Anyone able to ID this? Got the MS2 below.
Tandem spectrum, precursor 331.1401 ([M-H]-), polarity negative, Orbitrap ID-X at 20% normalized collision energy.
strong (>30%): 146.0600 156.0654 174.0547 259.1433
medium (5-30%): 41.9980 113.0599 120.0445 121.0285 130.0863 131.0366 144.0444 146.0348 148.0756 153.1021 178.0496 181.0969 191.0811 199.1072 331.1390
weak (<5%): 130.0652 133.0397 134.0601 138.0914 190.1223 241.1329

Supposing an [M-H]- ion, M works out to 331.1401 + 1.0073 = 332.1474 Da.
Within 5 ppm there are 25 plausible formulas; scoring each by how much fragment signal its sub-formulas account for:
C10H21N8O3P -0.1 ppm, 75%
C15H23F2N2O2P +2.6 ppm, 82%
C16H20N4O4 -3.2 ppm, 100%
C8H22ClFN8O3 -4.1 ppm, 76%
m/z 146.0348: C7H4N3O- (C16H20N4O4); unassigned (C15H23F2N2O2P).
Formula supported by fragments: C16H20N4O4, -3.2 ppm, RDBE 9.
Identify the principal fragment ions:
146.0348 C7H4N3O-, loss of C9H15NO3
138.0914 C8H12NO-, loss of C8H7N3O3
130.0863 C6H12NO2-, loss of C10H7N3O2
121.0285 C7H5O2-, loss of C9H14N4O2
120.0445 C7H6NO-, loss of C9H13N3O3
113.0599 C6H9O2-, loss of C10H10N4O2
41.9980 CNO-, loss of C15H19N3O3; cyanate
Structural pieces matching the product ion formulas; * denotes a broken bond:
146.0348 *n1nnc2ccccc2c1=O
138.0914 *C(C)C(=O)NC(*)C(C)CC
130.0863 *NC(C(=O)O)C(C)CC
113.0599 *C(C(=O)O)C(C)CC
Best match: EiM07-17605 (C16H20N4O4), SMILES CCC(C)C(NC(=O)C(C)n1nnc2ccccc2c1=O)C(=O)O
